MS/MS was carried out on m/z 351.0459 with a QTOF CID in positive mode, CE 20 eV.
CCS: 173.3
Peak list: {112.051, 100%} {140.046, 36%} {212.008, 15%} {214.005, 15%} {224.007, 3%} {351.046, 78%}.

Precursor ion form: [M+H]+
MolecularFormula: C14H15BrN4O2
Proposed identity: 1-[2-(6-bromo-1,2,3,4-tetrahydroisoquinolin-2-yl)-2-oxoethyl]-4-methyl-4,5-dihydro-1H-1,2,4-triazol-5-one
What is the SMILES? Cn1cnn(CC(=O)N2CCc3cc(Br)ccc3C2)c1=O
